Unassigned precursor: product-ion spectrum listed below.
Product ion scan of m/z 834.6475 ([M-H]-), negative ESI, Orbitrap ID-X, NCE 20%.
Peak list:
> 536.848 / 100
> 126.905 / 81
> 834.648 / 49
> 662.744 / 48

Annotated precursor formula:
C20H7I4O5-
Anyone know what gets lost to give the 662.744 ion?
CHIO2
Assigned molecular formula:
C20H8I4O5
Compound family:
Organoheterocyclic compounds > Benzopyrans > 1-benzopyrans
Functional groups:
lactone, phenol, benzene ring
Compound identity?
Erythrosin B
What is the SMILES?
O=C1OC2(c3ccccc31)c1cc(I)c(O)c(I)c1Oc1c2cc(I)c(O)c1I
